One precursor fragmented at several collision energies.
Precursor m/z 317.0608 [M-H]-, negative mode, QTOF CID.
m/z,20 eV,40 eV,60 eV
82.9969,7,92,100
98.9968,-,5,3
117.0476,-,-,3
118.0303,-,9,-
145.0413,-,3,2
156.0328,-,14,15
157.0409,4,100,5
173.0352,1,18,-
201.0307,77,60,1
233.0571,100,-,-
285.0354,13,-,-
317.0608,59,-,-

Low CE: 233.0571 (C11H9N2O4-) most intense. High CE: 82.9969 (C4H3S-) most intense.
1. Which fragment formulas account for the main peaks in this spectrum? 285.0354 C14H9N2O3S-; 233.0571 C11H9N2O4-; 201.0307 C10H5N2O3-; 173.0352 C9H5N2O2-; 157.0409 C9H5N2O-; 82.9969 C4H3S-
2. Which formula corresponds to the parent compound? C15H14N2O4S
3. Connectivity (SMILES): c1ccc(C(=O)NCC(=O)OC)cc1NC(=O)c1cccs1
4. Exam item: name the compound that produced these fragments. methyl 2-{[3-(thiophene-2-amido)phenyl]formamido}acetate
